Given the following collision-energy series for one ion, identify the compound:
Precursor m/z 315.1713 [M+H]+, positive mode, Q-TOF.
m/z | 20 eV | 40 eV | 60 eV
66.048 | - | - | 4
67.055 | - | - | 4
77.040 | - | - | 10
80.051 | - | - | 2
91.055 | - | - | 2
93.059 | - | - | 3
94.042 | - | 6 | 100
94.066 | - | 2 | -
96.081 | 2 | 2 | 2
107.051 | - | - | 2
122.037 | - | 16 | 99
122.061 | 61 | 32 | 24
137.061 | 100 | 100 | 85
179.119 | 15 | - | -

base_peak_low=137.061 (C8H9O2+); base_peak_high=94.042 (C6H6O+)
Question: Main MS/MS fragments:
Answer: 179.119 C10H15N2O+; 137.061 C8H9O2+; 122.061 C7H8NO+; 122.037 C7H6O2+; 94.042 C6H6O+
Question: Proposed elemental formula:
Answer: C18H22N2O3
Question: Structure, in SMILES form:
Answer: COc1cc(CN(C(=O)c2[nH]c(C)cc2C)C2CC2)ccc1O
